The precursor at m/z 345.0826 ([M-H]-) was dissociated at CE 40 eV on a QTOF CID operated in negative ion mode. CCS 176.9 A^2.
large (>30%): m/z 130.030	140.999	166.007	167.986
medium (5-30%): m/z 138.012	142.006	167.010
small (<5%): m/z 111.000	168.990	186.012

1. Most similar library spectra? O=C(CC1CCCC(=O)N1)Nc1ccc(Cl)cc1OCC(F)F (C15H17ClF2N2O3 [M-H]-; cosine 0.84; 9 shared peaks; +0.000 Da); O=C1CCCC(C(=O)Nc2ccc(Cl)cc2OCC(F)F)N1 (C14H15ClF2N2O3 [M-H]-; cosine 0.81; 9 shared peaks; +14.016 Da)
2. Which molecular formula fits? C15H17ClF2N2O3
3. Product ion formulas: 167.986 C7H3ClNO2-; 166.007 C8H5ClNO-; 130.030 C8H4NO-
4. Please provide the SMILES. O=C(CC1CCCC(=O)N1)Nc1cccc(Cl)c1OCC(F)F
5. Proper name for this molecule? N-[3-chloro-2-(2,2-difluoroethoxy)phenyl]-2-(6-oxopiperidin-2-yl)acetamide
